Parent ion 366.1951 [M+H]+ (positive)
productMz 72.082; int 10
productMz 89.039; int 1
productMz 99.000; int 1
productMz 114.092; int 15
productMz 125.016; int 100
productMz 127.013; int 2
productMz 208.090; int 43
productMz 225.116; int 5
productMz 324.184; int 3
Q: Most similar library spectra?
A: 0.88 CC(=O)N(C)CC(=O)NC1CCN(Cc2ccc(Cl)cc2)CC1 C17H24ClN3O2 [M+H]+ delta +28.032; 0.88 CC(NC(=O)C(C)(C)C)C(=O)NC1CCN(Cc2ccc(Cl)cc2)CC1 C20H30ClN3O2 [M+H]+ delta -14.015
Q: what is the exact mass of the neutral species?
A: 365.1870
Q: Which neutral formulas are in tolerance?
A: C19H28ClN3O2 (+2.2 ppm), C14H28ClF4N3O (+5.8 ppm), C14H25F6N3O (-6.5 ppm), C22H24FN3O (-6.9 ppm), C16H29ClF5N (-8.3 ppm); 42 CHNOPSFCl formulas within 10 ppm
Q: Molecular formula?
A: C19H28ClN3O2
Q: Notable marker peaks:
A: 125.016 = chlorobenzyl, 72.082 = valine immonium
Q: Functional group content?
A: amide; tertiary amine; benzene ring; piperidine; aryl chloride
Q: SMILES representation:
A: CC(=O)NC(C(=O)NC1CCN(Cc2ccc(Cl)cc2)CC1)C(C)C
Q: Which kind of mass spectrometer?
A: Bruker timsTOF Pro 2
Q: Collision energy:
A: 40 eV
Q: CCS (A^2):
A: 186.4
